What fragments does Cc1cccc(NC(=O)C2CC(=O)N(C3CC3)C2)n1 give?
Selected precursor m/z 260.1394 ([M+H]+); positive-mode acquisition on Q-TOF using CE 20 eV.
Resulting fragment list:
70.0651; 3.3
109.0762; 2.4
149.1075; 4.3
163.0874; 17.2
191.0821; 100.0
203.0816; 7.5
260.1398; 10.7
Ion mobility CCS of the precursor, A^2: 161.2
